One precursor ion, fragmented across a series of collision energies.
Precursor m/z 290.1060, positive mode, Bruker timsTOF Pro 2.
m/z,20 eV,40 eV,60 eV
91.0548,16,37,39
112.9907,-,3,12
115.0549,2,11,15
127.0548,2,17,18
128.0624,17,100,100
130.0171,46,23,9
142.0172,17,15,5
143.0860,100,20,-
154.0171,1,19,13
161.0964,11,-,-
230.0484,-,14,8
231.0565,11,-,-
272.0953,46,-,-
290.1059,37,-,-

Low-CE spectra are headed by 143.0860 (C11H11+); high-CE spectra are headed by 128.0624 (C10H8+).
ADDUCT: [M+H]+
FRAGMENTS: 272.0953 C15H15ClN3+, 230.0484 C12H9ClN3+, 161.0964 C11H13O+, 154.0171 C6H5ClN3+, 143.0860 C11H11+, 142.0172 C5H5ClN3+, 130.0171 C4H5ClN3+, 128.0624 C10H8+
FORMULA: C15H16ClN3O
SMILES: c1ccc(C2(CNc3ncc(Cl)cn3)CC(O)C2)cc1
